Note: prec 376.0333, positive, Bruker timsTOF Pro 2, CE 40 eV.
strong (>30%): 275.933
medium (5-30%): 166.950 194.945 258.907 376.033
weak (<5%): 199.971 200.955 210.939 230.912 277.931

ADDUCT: [M+H]+
PRECURSOR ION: C13H19BrN3O3S+
FRAGMENTS: 275.933 C8H7BrNO3S+, 258.907 C8H4BrO3S+, 194.945 C8H4BrO+, 166.950 C7H4Br+
FORMULA: C13H18BrN3O3S
RDBE: 6
NAME: 5-bromo-N,2-dimethyl-N-(pyrrolidin-3-yl)-3-sulfamoylbenzamide
SMILES: c1(Br)cc(C(=O)N(C)C2CCNC2)c(C)c(S(N)(=O)=O)c1
